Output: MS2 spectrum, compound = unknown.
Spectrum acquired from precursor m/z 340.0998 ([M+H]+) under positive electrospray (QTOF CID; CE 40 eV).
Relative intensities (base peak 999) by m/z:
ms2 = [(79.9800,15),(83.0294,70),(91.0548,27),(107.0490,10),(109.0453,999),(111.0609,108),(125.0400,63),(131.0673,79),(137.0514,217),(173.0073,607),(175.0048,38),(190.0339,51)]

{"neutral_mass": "339.0916", "precursor_ion": "C14H18F4NO2S+", "fragments": "173.0073 C7H6FO2S+, 137.0514 C4H11NO2S+, 109.0453 C7H6F+", "formula": "C14H17F4NO2S", "rdbe": "5", "groups": "sulfonamide, benzene ring, trifluoromethyl, aryl fluoride", "smiles": "Cc1ccc(F)c(S(=O)(=O)NC2CCCCC2C(F)(F)F)c1", "name": "2-fluoro-5-methyl-N-[2-(trifluoromethyl)cyclohexyl]benzene-1-sulfonamide"}
